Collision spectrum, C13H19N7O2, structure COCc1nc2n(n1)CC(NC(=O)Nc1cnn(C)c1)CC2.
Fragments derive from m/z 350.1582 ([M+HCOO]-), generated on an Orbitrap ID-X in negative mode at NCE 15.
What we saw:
44.998 (14)  181.109 (8)  207.088 (4)  304.152 (100)
